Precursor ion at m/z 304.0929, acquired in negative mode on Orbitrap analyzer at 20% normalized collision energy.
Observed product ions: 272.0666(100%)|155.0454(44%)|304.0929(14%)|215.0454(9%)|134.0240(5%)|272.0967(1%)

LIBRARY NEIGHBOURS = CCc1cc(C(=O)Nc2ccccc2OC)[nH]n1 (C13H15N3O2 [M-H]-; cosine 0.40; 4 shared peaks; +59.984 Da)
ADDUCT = [M-H]-
FORMULA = C14H15N3O5
FRAGMENTS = 272.0666 C13H10N3O4-, 215.0454 C11H7N2O3-, 155.0454 C6H7N2O3-, 134.0240 C7H4NO2-
NEUTRAL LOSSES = CH4O (methanol) to 272.0666
GROUPS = methoxy; carbamate; benzene ring; pyrimidine
SMILES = COC(=O)Nc1cccc(Oc2cc(=O)n(C)c(=O)n2C)c1
